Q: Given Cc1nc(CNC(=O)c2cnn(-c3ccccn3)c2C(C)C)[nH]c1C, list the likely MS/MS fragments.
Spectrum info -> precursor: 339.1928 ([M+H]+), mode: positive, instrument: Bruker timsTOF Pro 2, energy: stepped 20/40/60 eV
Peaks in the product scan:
339.1932 37
231.1246 21
214.0982 100
199.0741 4
198.0666 4
196.0873 4
186.1031 13
171.0797 5
170.0729 5
169.0764 4
159.0923 4
146.0752 5
145.0769 4
144.0706 3
143.0717 6
118.0641 3
117.0577 4
109.0763 31
97.0760 3
78.0338 13
